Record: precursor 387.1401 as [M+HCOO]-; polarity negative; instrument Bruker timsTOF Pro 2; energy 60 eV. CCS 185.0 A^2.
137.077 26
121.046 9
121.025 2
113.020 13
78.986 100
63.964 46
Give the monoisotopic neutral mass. 342.1413. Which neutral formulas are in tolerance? C16H23FN2O3S (+1.6 ppm), C19H22N2O2S (+5.0 ppm), C8H19F5N6O3 (-5.8 ppm), C11H26N4O4S2 (+6.9 ppm); 64 CHNOPSFCl formulas within 10 ppm. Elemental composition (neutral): C16H23FN2O3S. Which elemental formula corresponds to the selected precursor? C17H24FN2O5S-. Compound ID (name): N-[2-(1,1-dioxo-1lambda6-thiomorpholin-4-yl)ethyl]-2-(4-fluorophenyl)butanamide. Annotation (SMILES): CCC(C(=O)NCCN1CCS(=O)(=O)CC1)c1ccc(F)cc1.
